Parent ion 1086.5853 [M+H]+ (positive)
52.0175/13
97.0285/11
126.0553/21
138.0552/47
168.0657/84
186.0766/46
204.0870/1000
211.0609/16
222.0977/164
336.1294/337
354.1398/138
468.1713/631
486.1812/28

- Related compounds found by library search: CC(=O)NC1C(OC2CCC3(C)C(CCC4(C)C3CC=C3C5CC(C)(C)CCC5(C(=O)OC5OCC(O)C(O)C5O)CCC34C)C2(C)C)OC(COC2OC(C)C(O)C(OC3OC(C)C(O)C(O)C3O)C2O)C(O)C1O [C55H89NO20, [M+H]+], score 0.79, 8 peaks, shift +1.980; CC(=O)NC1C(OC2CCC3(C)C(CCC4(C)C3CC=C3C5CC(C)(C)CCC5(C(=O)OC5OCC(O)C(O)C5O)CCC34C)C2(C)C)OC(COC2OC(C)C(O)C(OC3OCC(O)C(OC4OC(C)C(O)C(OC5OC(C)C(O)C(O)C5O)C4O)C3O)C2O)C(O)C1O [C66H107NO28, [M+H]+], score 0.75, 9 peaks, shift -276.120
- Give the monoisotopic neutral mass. 1085.5771
- Give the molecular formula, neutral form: C54H87NO21
- Assign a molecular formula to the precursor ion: C54H88NO21+
- Which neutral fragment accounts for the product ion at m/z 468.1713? C36H58O8
- Which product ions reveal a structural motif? 204.0870 = HexNAc oxonium
- Any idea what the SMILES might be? C1(O)COC(OC2C(OCC3OC(OC4CCC5(C)C(CCC6(C)C5CC=C5C7CC(C)(C)CCC7(C(=O)OC7OC(CO)C(O)C(O)C7O)CCC56C)C4(C)C)C(NC(C)=O)C(O)C3O)OCC(O)C2O)C(O)C1O
- Instrument: Orbitrap ID-X
- CE: NCE 15%
